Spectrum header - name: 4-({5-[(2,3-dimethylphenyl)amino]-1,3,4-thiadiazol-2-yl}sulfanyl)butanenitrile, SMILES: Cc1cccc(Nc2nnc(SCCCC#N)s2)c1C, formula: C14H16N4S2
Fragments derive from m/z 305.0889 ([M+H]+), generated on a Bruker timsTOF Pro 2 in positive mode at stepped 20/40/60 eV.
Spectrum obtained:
Mass         INTENSITY    ion
--------------------------------------
305.090      100.0        C14H17N4S2+
146.084      21.4
147.092      19.7
120.081      17.5         C8H10N+
145.077      15.4
164.045      12.3
238.047      10.1         C10H12N3S2+
165.048      8.6
131.064      7.7
179.064      7.5
105.070      6.7          C8H9+
Collision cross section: 169.3
